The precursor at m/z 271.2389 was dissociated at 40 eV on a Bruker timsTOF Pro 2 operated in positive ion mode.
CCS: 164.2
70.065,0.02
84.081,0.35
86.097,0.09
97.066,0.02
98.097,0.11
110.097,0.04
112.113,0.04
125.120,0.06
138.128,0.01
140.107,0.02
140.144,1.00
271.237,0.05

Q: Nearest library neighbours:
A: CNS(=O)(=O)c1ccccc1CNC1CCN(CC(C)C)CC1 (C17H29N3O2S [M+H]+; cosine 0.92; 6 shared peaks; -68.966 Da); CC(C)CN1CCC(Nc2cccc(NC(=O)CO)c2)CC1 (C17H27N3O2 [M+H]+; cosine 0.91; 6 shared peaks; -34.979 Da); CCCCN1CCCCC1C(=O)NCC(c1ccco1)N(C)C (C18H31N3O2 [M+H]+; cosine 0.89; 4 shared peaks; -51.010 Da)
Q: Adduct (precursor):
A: [M+H]+
Q: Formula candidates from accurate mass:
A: C15H30N2O2 (+3.3 ppm)
Q: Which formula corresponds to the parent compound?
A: C15H30N2O2
Q: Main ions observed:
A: 140.144 C9H18N+, 125.120 C8H15N+, 98.097 C6H12N+, 86.097 C5H12N+, 84.081 C5H10N+
Q: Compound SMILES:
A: CC(C)CN1CCC(NCC2(O)CCOCC2)CC1
